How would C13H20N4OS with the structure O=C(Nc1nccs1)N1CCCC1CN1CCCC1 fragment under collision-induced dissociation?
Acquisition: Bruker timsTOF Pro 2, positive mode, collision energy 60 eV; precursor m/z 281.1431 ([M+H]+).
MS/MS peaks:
strong (>30%): 84.0809 126.9964
medium (5-30%): 99.9853
weak (<5%): 67.0546 72.0809 82.0656 99.0015 110.0970
